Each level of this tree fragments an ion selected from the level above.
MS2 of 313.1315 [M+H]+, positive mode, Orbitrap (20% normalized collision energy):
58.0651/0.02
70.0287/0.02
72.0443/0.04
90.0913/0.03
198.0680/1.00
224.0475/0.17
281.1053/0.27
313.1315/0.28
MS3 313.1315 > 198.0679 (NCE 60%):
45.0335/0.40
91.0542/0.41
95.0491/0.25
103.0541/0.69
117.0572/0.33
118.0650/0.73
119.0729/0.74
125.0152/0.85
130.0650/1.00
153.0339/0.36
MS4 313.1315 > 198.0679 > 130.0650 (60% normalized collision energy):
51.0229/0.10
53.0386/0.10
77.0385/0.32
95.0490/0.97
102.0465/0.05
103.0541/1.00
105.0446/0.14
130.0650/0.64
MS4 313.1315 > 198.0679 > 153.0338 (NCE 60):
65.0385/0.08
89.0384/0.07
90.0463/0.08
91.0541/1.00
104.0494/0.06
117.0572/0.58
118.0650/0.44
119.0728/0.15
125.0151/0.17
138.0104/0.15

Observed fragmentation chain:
C15H22ClN2O3+ -(C5H9NO2)-> C10H13ClNO+ -(CH5ClO)-> C9H8N+
C15H22ClN2O3+ -(C5H9NO2)-> C10H13ClNO+ -(C2H5O)-> C8H8ClN+
FORMULA	C15H21ClN2O3
SMILES	C1CN(C(=O)NC(C)COC)CC(c2ccc(Cl)cc2)O1
